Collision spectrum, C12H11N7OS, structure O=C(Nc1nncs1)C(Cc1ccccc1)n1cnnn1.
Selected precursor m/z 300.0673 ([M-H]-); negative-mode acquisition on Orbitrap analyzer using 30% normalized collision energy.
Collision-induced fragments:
strong (>30%): 230.038 [C11H8N3OS-] 213.077 171.055 69.020 [CHN4-]
medium (5-30%): 300.065 [C12H10N7OS-] 268.027 241.083 181.005 143.061 122.023 99.997 [C2H2N3S-] 57.975 41.014
weak (<5%): 272.060 66.009 [C2N3-]
